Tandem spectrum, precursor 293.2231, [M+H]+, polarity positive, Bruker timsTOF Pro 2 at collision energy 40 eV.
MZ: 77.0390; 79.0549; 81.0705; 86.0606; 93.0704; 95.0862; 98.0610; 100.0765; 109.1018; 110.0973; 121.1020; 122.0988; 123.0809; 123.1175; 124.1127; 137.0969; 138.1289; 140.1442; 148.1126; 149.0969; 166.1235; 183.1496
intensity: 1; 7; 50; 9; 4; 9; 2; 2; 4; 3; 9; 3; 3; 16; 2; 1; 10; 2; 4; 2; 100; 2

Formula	C17H28N2O2
Smiles	O=C(NC1CC12CCOCC2)N1CCC2(CCCCC2)C1
Name	N-{6-oxaspiro[2.5]octan-1-yl}-2-azaspiro[4.5]decane-2-carboxamide
